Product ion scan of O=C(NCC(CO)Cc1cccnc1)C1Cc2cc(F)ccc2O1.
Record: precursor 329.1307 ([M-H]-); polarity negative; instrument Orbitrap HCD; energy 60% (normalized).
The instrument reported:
             m/z    INTENSITY [%]
         41.9981                6
        118.0657                2
        135.0246               10
        137.0402              100
        162.0355                9
